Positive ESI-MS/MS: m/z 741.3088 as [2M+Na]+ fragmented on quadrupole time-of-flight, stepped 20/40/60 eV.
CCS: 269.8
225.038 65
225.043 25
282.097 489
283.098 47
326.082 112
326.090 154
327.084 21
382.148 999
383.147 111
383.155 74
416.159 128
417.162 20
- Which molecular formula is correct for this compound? C17H21N5O4
- Note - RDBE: 10
- Assigned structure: CC(C)(C)OC(=O)NC(C)(C)c1noc(-c2cccc3[nH]c(=O)[nH]c23)n1
